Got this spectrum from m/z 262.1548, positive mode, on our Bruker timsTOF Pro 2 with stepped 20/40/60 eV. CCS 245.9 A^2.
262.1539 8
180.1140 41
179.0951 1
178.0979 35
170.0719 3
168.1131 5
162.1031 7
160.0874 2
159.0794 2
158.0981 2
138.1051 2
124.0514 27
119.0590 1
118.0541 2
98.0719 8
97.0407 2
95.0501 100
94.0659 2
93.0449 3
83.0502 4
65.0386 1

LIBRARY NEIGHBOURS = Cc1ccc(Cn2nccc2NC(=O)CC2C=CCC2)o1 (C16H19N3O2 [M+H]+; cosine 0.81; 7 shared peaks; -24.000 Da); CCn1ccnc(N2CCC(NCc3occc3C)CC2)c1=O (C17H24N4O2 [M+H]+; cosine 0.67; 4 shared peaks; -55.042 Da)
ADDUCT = [M+H]+
FORMULA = C14H19N3O2
FRAGMENTS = 180.1140 C9H14N3O+, 178.0979 C9H12N3O+, 124.0514 C5H6N3O+, 98.0719 C4H8N3+, 95.0501 C6H7O+
SMILES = Cc1ccc(Cn2nccc2NC(=O)CC(C)C)o1
